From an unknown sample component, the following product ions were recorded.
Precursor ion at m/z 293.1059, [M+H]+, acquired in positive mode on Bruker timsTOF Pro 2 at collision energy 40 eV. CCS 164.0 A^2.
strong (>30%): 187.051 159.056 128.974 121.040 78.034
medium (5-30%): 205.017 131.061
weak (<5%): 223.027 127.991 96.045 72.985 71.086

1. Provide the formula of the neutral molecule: C15H17ClN2O2
2. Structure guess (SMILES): N(CC(C)(C)C)(C(=O)c1ccc(Cl)o1)c1ccccn1
3. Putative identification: 5-chloro-N-(2,2-dimethylpropyl)-N-(pyridin-2-yl)furan-2-carboxamide
